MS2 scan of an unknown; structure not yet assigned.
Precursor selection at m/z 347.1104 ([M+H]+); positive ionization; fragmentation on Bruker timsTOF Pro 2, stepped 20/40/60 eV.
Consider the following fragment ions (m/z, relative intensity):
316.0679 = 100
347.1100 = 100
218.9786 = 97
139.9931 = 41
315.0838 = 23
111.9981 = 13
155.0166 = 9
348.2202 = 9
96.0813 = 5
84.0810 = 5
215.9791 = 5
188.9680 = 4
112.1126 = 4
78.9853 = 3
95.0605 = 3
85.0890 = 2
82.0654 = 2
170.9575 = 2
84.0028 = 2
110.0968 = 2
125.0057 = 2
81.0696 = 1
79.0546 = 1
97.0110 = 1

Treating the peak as [M+H]+ leaves a neutral of 347.1104 - 1.0073 = 346.1031 Da.
Candidate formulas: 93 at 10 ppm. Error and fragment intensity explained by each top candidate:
C13H22Cl2F2N2O2 +1.4 ppm, 75%
C12H22ClF2N2O3P +1.9 ppm, 76%
C10H19FN2O10 +2.2 ppm, 75%
C12H16F2N6O2S +2.2 ppm, 95%
C14H22N2O4S2 +3.0 ppm, 97%
Rather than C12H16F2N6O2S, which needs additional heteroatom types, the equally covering C14H22N2O4S2 is selected (+3.0 ppm, RDBE 5).
Observed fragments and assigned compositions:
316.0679 C13H18NO4S2+, loss of methylamine (CH5N)
315.0838 C13H19N2O3S2+, loss of methanol (CH4O)
218.9786 C7H7O4S2+, loss of C7H16N2
155.0166 C7H7O2S+, loss of C7H16N2O2S
139.9931 C6H4O2S+, loss of C8H19N2O2S
111.9981 C5H4OS+, loss of C9H19N2O3S
96.0813 C6H10N+, loss of C8H13NO4S2
Candidate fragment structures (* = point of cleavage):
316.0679 *CC1CCN(S(=O)(=O)c2c(C)csc2C(=O)OC)CC1
315.0838 *C(=O)c1scc(C)c1S(=O)(=O)N1CCC(CNC)CC1
218.9786 *S(=O)(=O)c1c(C)csc1C(=O)OC
155.0166 *c1c(C)csc1C(=O)OC
What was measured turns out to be CNCC1CCN(S(=O)(=O)c2c(C)csc2C(=O)OC)CC1, i.e. C14H22N2O4S2.
